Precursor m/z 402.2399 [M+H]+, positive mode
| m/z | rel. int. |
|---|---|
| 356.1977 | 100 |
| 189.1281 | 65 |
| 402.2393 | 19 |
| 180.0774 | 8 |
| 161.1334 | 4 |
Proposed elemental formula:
C22H31N3O4
Structure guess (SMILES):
CCOC(=O)C(CNC(=O)c1c(C)c(C)n[nH]c1=O)C1C2CC3CC(C2)CC1C3
Which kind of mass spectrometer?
Bruker timsTOF Pro 2
Collision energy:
20 eV
Collision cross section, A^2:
198.2
